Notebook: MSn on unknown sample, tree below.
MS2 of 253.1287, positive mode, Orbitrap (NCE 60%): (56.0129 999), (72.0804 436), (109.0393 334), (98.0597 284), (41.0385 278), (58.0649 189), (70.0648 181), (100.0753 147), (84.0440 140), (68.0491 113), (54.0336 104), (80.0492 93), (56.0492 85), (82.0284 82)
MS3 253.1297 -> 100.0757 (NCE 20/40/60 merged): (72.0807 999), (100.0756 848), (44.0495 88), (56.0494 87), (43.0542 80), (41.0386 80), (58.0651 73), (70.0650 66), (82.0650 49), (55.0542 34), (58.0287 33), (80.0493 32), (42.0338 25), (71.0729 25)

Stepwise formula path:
C11H17N4O3+ -(C6H7N3O2)-> C5H10NO+
- Which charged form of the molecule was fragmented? [M+H]+
- Identify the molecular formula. C11H16N4O3
- Assigned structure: CC1CN(C(N)=O)CC(c2nc(C3CC3)no2)O1
